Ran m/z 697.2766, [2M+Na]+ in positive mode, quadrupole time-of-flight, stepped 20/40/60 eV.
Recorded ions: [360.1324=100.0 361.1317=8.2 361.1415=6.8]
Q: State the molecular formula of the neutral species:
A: C19H19N3O3
Q: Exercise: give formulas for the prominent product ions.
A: 360.1324 C19H19N3NaO3+
